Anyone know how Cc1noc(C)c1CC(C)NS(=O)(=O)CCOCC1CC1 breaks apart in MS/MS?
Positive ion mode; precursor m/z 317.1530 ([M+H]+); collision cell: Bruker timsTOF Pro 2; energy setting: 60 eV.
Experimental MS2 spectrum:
mz,intensity,formula
65.040,74,C5H5+
67.054,31,C5H7+
68.050,166,C4H6N+
70.065,51,C4H8N+
77.039,174,
79.055,196,C6H7+
80.050,733,C5H6N+
81.057,803,C5H7N+
94.065,411,C6H8N+
95.072,274,C6H9N+
96.081,999,C6H10N+
97.076,72,
108.078,81,C7H10N+
110.061,118,
111.092,79,C6H11N2+
120.082,95,
122.060,261,C7H8NO+
123.092,39,
138.094,33,
139.089,50,
Collision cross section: 168.5
